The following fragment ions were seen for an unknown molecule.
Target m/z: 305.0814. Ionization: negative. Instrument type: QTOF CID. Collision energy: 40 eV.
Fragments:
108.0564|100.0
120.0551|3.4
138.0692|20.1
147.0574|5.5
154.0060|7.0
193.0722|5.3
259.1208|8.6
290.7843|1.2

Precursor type [M-H]-; M(neutral) = 305.0814 + 1.0073 = 306.0887 Da.
Of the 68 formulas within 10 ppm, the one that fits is C14H15ClN4O2 (+1.1 ppm, RDBE 9).
Can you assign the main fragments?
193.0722 C8H9N4O2-, loss of C6H5Cl
154.0060 C7H5ClNO-, loss of C7H9N3O
120.0551 C6H6N3-, loss of C8H8ClNO2
108.0564 C5H6N3-, loss of C9H8ClNO2
For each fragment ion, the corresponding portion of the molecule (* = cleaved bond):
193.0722 *C(=O)NCC1CCOC1c1ncn[nH]1
154.0060 *NC(=O)c1ccccc1Cl
Formula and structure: C14H15ClN4O2; O=C(NCC1CCOC1c1ncn[nH]1)c1ccccc1Cl
